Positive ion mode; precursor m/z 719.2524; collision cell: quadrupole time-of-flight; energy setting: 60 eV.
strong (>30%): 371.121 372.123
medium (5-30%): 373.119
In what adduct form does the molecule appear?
[2M+Na]+
Write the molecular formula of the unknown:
C18H21FN2O2S
